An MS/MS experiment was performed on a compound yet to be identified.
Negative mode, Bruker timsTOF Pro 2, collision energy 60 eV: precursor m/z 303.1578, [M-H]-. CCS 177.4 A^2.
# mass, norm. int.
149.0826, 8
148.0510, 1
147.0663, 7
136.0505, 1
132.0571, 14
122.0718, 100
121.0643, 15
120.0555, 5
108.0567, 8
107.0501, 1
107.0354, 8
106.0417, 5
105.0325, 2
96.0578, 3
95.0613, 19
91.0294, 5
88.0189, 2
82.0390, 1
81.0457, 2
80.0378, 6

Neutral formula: C14H20N6O2
Annotation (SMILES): CCc1cc(C(=O)N2CC(OC)CC2c2nc(C)n[nH]2)[nH]n1
